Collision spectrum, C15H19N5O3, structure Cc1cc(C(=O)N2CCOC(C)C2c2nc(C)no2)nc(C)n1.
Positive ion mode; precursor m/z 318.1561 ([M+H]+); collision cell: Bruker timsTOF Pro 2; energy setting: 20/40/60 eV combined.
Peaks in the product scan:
High (over 30%): 234.1242 [C12H16N3O2+], 318.1561 [C15H20N5O3+]
Mid (5 to 30%): 107.0610 [C6H7N2+], 108.0684 [C6H8N2+], 109.0764 [C6H9N2+], 150.0674 [C7H8N3O+]
Low (up to 5%): 84.0448 [C4H6NO+], 123.0924 [C7H11N2+], 137.0717 [C7H9N2O+], 163.1014, 206.1294 [C11H16N3O+], 300.1460 [C15H18N5O2+]
Ion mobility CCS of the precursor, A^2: 173.3
